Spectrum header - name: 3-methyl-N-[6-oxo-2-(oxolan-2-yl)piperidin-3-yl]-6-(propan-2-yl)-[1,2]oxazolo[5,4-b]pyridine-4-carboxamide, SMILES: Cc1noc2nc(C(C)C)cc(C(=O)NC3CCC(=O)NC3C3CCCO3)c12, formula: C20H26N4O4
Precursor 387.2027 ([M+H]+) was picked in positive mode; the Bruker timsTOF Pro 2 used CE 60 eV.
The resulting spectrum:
[220.108, 373] C11H14N3O2+,[205.085, 905],[204.078, 1000] C10H10N3O2+,
[190.062, 362] C9H8N3O2+,[189.067, 186] C10H9N2O2+,[177.054, 136] C10H9O3+,
[176.083, 228] C9H10N3O+,[160.062, 91]
